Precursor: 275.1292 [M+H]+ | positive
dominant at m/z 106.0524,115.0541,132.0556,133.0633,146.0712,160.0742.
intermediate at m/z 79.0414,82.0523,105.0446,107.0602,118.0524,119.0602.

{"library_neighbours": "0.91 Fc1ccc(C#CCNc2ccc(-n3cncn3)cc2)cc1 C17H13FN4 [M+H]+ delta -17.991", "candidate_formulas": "C17H14N4 (+0.3 ppm), C13H19FO5 (+1.0 ppm), C7H12F2N10 (+1.7 ppm), C11H21F3O2S (+1.8 ppm), C8H20ClFN4O3 (+4.1 ppm); 12 CHNOPSFCl formulas within 5 ppm", "formula": "C17H14N4", "fragments": "160.0742 C8H8N4+, 146.0712 C8H8N3+, 115.0541 C9H7+", "smiles": "C(#Cc1ccccc1)CNc1ccc(-n2cncn2)cc1", "instrument": "Orbitrap ID-X", "collision_energy": "NCE 60%"}
